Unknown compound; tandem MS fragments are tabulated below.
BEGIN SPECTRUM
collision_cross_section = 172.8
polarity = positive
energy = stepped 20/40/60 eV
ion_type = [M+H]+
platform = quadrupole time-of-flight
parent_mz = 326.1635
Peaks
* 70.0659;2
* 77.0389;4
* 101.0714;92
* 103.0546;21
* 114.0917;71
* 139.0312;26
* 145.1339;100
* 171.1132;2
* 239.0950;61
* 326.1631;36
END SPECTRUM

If [M+H]+ is correct, the neutral compound is 326.1635 - 1.0073 = 325.1562 Da.
Candidates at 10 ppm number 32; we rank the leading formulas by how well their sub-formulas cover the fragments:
C16H24ClN3O2 +1.6 ppm, 100%
C15H24N3O3P +2.1 ppm, 100%
C14H20FN5O3 +3.7 ppm, 100%
C17H19N5O2 +7.2 ppm, 93%
C16H24ClN3O2 or C15H24N3O3P? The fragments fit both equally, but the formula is C16H24ClN3O2 (+1.6 ppm, RDBE 6).
Fragment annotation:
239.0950 C12H16ClN2O+, loss of morpholine (C4H9NO)
145.1339 C7H17N2O+, loss of C9H8ClNO
139.0312 C8H8Cl+, loss of C8H17N3O2
114.0917 C6H12NO+, loss of C10H13ClN2O
103.0546 C8H7+, loss of C8H18ClN3O2
101.0714 C4H9N2O+, loss of C12H16ClNO
77.0389 C6H5+, loss of C10H20ClN3O2; phenyl
Fragment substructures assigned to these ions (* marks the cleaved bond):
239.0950 *CCN(C)C(=O)NC(C)c1cccc(Cl)c1
145.1339 *N(C)CCN1CCOCC1
139.0312 *C(C)c1cccc(Cl)c1
114.0917 *CCN1CCOCC1
Correct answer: O=C(NC(C)c1cccc(Cl)c1)N(C)CCN1CCOCC1 with formula C16H24ClN3O2
